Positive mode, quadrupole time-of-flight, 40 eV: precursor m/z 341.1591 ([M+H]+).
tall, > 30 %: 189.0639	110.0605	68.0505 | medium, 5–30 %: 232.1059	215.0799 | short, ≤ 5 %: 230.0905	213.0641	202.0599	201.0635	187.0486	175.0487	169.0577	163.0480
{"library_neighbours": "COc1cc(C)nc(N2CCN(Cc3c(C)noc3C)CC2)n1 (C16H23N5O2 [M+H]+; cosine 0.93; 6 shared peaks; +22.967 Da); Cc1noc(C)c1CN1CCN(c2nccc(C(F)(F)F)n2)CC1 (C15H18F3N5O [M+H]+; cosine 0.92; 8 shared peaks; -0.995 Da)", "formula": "C16H19F3N4O", "groups": "tertiary amine; pyridine; piperazine; trifluoromethyl", "smiles": "Cc1noc(C)c1CN1CCN(c2cccc(C(F)(F)F)n2)CC1"}
